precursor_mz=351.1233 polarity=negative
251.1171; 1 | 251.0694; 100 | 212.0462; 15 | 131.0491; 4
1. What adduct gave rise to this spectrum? [M-H]-
2. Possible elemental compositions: C11H18F2N6O5 (-0.3 ppm), C21H20O5 (-1.4 ppm), C16H29ClO2S2 (+2.3 ppm), C14H25FN2O3S2 (+4.3 ppm); 43 CHNOPSFCl formulas within 5 ppm
3. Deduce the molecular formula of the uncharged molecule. C21H20O5
4. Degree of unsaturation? 12
5. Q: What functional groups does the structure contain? carboxylic acid; ketone; benzene ring; alkyne
6. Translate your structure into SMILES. C#CCOc1ccc(C(=O)c2ccc(OCCCCC(=O)O)cc2)cc1
7. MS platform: Orbitrap ID-X
8. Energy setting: 15% (normalized)
